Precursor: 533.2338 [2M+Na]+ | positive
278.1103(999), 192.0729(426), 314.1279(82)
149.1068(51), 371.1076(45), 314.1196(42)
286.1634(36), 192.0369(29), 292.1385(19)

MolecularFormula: C11H17N3O4. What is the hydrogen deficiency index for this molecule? 5. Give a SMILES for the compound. COCCC(=O)Nc1cnn(C(C)(C)C(=O)O)c1. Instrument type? Bruker timsTOF Pro 2. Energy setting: stepped 20/40/60 eV. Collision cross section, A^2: 218.6.
